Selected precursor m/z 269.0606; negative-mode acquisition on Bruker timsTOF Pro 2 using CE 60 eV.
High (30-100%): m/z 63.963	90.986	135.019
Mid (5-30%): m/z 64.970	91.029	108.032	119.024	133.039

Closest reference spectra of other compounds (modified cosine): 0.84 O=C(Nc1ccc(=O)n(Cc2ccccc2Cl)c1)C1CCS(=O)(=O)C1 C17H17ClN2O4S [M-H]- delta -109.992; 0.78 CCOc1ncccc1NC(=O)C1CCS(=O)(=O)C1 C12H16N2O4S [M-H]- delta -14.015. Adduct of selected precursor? [M-H]-. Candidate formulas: C11H14N2O4S (+1.7 ppm), C8H15FN2O5S (-2.6 ppm), C9H16FO6P (+3.8 ppm), C16H11FO3 (-5.0 ppm), C9H11FN6OS (-7.5 ppm); 39 CHNOPSFCl formulas within 10 ppm. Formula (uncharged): C11H14N2O4S. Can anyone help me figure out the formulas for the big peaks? 135.019 C6H3N2O2-, 90.986 C2H3O2S-, 63.963 O2S-. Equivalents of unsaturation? 6. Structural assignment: O=S1(=O)CCC(C(=O)Nc2cccnc2OC)C1.
